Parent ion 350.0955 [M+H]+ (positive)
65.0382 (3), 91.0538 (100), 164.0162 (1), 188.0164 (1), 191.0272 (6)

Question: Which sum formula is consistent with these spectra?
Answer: C19H15N3O2S
Question: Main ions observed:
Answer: 191.0272 C9H7N2OS+; 91.0538 C7H7+
Question: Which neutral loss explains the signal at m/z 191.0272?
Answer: C10H9NO
Question: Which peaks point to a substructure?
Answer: 91.0538 = benzyl/tropylium
Question: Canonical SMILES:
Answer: Cc1cccc2sc(N(Cc3ccccc3)C(=O)c3ccno3)nc12
Question: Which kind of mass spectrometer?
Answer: Orbitrap ID-X
Question: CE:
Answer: NCE 60%
